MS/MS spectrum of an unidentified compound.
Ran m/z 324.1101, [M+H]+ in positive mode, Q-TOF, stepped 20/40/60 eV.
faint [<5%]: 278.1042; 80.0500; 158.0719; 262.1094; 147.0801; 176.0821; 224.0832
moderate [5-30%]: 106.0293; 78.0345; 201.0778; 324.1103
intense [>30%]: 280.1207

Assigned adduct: [M+H]+. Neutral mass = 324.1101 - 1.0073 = 323.1028 Da.
With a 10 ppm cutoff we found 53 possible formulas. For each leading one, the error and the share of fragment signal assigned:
C8H15ClFN9O2 +2.2 ppm, 100%
C16H13N5O3 +3.0 ppm, 100%
C15H17NO7 +7.2 ppm, 99%
C16H13N5O3 and C8H15ClFN9O2 tie on the fragments. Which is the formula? C16H13N5O3 (+3.0 ppm, RDBE 13).
Observed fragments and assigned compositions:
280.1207 C15H14N5O+, loss of carbon dioxide (CO2)
278.1042 C15H12N5O+, loss of formic acid (or H2O + CO) (CH2O2)
201.0778 C10H9N4O+, loss of C6H5NO2
158.0719 C9H8N3+, loss of C7H6N2O3
106.0293 C6H4NO+, loss of C10H10N4O2
80.0500 C5H6N+, loss of C11H8N4O3
78.0345 C5H4N+, loss of C11H10N4O3
Fragmentation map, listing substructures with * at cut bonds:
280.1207 *c1ccc(C(=O)Nc2cccc(-c3n[nH]c(C)n3)c2)cn1
278.1042 *c1ccc(C(=O)Nc2cccc(-c3n[nH]c(C)n3)c2)cn1
201.0778 *C(=O)Nc1cccc(-c2n[nH]c(C)n2)c1
158.0719 *c1cccc(-c2n[nH]c(C)n2)c1
With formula C16H13N5O3, the structure that explains the spectrum is Cc1nc(-c2cccc(NC(=O)c3ccc(C(=O)O)nc3)c2)n[nH]1.
